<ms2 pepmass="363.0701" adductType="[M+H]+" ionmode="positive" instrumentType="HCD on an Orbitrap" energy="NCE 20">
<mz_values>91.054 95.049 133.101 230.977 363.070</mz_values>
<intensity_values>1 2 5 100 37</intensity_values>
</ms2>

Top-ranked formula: C17H19BrN2O2. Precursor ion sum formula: C17H20BrN2O2+. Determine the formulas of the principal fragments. 230.977 C7H8BrN2O2+; 133.101 C10H13+. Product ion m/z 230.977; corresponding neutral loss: C10H12. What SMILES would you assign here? CCC(C)(NC(=O)c1cc(=O)n(C)cc1Br)c1ccccc1.
